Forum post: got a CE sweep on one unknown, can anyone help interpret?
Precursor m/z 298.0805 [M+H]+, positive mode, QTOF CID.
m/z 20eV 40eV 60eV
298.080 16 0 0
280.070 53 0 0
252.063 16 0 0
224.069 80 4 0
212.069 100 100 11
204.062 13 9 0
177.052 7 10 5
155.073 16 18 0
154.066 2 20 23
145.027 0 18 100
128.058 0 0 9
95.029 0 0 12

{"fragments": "280.070 C13H9F3N3O+, 145.027 C7H4F3+", "formula": "C13H10F3N3O2", "smiles": "O=C(O)c1nnn(-c2cccc(C(F)(F)F)c2)c1C1CC1", "name": "5-cyclopropyl-1-[3-(trifluoromethyl)phenyl]-1H-1,2,3-triazole-4-carboxylic acid"}
